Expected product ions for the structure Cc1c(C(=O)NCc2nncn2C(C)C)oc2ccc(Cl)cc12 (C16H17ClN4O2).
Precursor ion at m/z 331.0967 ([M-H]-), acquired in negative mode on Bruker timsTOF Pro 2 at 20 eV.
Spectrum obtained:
1) 137.0164	8 <C8H6Cl->
2) 165.0119	100 <C9H6ClO->
3) 165.0793	3
4) 289.0504	14 <C13H10ClN4O2->
5) 331.0969	92 <C16H16ClN4O2->
CCS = 181.9
